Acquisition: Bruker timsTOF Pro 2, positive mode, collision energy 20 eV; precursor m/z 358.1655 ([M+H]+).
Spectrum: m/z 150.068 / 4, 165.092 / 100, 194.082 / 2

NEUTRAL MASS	357.1576
FORMULA	C20H23NO5
FRAGMENTS	165.092 C10H13O2+, 150.068 C9H10O2+
SMILES	COc1ccc(OC)c(C(C)NC(=O)CCc2ccc(C(=O)O)cc2)c1
NAME	4-(2-{[1-(2,5-dimethoxyphenyl)ethyl]carbamoyl}ethyl)benzoic acid
